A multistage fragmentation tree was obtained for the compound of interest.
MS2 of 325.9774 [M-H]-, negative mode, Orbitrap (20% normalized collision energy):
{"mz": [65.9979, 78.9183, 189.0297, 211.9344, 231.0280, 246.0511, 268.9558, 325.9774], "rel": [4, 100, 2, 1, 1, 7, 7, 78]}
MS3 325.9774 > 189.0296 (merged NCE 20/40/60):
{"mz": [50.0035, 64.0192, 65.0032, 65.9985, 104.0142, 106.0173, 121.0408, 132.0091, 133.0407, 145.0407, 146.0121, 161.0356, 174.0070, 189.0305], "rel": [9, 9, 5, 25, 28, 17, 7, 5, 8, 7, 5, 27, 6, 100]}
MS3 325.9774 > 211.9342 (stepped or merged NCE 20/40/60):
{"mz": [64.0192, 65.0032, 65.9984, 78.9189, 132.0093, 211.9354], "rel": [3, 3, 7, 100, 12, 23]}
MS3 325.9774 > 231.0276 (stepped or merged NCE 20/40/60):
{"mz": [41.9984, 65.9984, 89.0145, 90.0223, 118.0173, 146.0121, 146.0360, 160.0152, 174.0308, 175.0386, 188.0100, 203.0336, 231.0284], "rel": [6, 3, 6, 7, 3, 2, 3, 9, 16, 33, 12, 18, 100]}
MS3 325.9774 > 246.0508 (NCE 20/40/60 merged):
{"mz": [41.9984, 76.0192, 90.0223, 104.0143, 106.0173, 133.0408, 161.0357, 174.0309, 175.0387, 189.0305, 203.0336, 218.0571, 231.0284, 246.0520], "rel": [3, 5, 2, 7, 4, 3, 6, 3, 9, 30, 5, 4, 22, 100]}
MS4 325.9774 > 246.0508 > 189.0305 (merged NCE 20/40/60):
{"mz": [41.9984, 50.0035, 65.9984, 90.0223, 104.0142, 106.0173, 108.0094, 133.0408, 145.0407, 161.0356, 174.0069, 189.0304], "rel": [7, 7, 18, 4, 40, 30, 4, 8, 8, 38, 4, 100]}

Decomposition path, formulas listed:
C11H9BrN3O4- -(CH4Br)-> C10H5N3O4-
C11H9BrN3O4- -(BrH)-> C11H8N3O4- -(C2H3NO)-> C9H5N2O3-
formula	C11H10BrN3O4
smiles	Cn1c(NC(=O)c2ccc(Br)o2)cc(=O)n(C)c1=O
